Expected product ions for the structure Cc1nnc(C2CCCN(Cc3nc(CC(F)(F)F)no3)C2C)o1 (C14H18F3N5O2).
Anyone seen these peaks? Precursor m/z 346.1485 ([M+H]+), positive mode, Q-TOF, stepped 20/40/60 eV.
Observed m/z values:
346.1491 10 C14H19F3N5O2+
194.1292 100 C10H16N3O+
165.1026 6 C9H13N2O+
153.1028 4 C8H13N2O+
139.0870 6 C7H11N2O+
137.0714 9 C7H9N2O+
125.0715 3 C6H9N2O+
110.0968 7 C7H12N+
